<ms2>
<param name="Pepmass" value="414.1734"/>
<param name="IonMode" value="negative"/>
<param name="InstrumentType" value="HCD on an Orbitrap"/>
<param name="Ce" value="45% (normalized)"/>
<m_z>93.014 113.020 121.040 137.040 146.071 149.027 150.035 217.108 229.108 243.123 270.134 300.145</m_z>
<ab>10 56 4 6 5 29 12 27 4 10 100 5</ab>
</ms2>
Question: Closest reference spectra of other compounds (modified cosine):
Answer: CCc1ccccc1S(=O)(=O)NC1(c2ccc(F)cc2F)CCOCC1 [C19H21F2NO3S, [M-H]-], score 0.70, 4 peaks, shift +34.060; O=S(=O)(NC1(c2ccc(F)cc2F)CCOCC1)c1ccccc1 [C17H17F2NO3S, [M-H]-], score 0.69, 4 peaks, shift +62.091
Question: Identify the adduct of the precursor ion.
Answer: [M-H]-
Question: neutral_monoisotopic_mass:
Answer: 415.1820
Question: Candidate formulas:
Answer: C15H33N3O6S2 (-1.0 ppm), C14H28F3N7S2 (+1.7 ppm), C14H31FN5O4PS (-2.8 ppm), C21H23F2N5O2 (-3.1 ppm); 54 CHNOPSFCl formulas within 5 ppm
Question: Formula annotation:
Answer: C21H23F2N5O2
Question: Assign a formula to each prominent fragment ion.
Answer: 300.145 C15H18N5O2-, 270.134 C14H16N5O-, 243.123 C13H15N4O-, 217.108 C11H13N4O-, 146.071 C8H8N3-, 121.040 C6H5N2O-, 113.020 C6H3F2-, 93.014 C6H2F-
Question: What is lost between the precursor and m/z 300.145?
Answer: C6H4F2
Question: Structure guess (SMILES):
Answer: Cc1nn(-c2nc(=O)c(C)c(C)[nH]2)c(C)c1CCC(=O)NCc1c(F)cccc1F
